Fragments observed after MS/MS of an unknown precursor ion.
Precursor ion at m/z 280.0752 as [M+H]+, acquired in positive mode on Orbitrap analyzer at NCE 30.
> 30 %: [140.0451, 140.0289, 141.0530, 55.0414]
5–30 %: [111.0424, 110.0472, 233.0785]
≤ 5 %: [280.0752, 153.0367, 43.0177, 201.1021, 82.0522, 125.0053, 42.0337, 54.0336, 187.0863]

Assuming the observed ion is [M+H]+, M is 280.0752 - 1.0073 = 279.0679 Da.
Q: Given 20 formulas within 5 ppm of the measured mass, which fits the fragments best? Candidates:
C12H13N3O3S +0.6 ppm, 100%
C9H14FN3O4S -3.5 ppm, 96%
C7H14ClN7OS +3.6 ppm, 55%
C7H8F3N7O2 -4.4 ppm, 69%
C9H11F2N3O5 +4.5 ppm, 69%
Unlike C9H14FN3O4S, C12H13N3O3S can explain m/z 233.0785, namely as C11H11N3O3+.
Highest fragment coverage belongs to C12H13N3O3S, which deviates by +0.6 ppm and has RDBE 8.
Candidate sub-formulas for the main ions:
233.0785 C11H11N3O3+, loss of CH3S
153.0367 C8H9OS+, loss of C4H5N3O2
141.0530 C5H7N3O2+, loss of C7H7OS
140.0451 C5H6N3O2+, loss of C7H8OS
140.0289 C7H8OS+, loss of C5H6N3O2
111.0424 C4H5N3O+, loss of C8H9O2S
110.0472 C5H6N2O+, loss of C7H8NO2S
Proposed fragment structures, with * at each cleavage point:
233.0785 *c1ccc(OCc2ncc([N+](=O)[O-])n2C)cc1
153.0367 *COc1ccc(SC)cc1
141.0530 *Cc1ncc([N+](=O)[O-])n1C
140.0451 *Cc1ncc([N+](=O)[O-])n1C
The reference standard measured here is Fexinidazole, C12H13N3O3S, CSc1ccc(OCc2ncc([N+](=O)[O-])n2C)cc1.
What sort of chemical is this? Azoles / Imidazoles
